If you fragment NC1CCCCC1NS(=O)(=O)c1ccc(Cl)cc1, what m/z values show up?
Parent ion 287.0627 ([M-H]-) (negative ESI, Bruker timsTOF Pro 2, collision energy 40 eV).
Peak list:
287.062: 100
189.973: 77
174.963: 73
126.012: 55
111.001: 33
159.060: 30
177.070: 25
223.102: 19
126.995: 17
139.993: 11
206.074: 9
64.970: 8
221.084: 5
125.004: 5
178.041: 4
63.964: 3
Collision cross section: 163.2
